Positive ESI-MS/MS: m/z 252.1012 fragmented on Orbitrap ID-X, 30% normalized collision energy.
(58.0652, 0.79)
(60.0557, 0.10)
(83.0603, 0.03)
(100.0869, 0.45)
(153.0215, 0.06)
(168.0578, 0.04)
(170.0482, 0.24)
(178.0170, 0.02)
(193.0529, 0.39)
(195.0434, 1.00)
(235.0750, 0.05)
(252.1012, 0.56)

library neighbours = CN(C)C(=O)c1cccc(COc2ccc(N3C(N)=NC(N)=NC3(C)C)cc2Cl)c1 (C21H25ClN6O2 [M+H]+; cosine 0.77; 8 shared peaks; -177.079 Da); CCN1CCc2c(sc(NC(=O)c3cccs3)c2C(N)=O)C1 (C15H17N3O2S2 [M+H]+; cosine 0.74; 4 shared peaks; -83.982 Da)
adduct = [M+H]+
formula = C11H14ClN5
class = Organoheterocyclic compounds > Triazines > Aminotriazines
name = Cycloguanil
smiles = CC1(C)N=C(N)N=C(N)N1c1ccc(Cl)cc1
